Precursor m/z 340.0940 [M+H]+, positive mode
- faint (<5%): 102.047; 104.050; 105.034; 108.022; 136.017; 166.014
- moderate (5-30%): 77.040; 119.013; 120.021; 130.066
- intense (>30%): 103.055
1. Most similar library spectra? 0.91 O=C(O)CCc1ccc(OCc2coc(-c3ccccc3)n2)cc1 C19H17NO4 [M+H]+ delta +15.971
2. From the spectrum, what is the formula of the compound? C17H13N3O5
3. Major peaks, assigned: 130.066 C9H8N+; 119.013 C7H3O2+; 105.034 C7H5O+; 77.040 C6H5+
4. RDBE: 13
5. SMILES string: [N+](=O)([O-])c1ccc(C(=O)NCc2coc(-c3ccccc3)n2)cc1O
6. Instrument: Bruker timsTOF Pro 2
7. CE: 60 eV
8. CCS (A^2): 181.5
